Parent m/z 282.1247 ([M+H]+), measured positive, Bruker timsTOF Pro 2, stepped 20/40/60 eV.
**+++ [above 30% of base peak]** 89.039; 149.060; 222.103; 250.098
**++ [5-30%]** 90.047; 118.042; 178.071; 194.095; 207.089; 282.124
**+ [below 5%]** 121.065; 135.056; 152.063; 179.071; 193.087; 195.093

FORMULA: C16H15N3O2
GROUPS: amide; methoxy; benzene ring; pyrazole
SMILES: COCc1ccc(C(=O)Nc2cccc3cn[nH]c23)cc1
NAME: N-(1H-indazol-7-yl)-4-(methoxymethyl)benzamide
